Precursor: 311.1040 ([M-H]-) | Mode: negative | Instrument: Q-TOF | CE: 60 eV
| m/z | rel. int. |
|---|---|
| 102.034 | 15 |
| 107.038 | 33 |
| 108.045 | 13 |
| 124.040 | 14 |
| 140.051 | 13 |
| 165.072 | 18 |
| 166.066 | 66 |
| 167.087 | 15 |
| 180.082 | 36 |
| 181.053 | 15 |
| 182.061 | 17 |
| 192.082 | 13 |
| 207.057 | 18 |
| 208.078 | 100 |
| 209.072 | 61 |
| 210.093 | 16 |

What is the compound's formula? C17H16N2O4. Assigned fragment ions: 209.072 C13H9N2O-, 207.057 C13H7N2O-, 107.038 C6H5NO-. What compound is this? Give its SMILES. Cn1cc(C(=O)N2Cc3ccccc3CC2C(=O)O)ccc1=O.
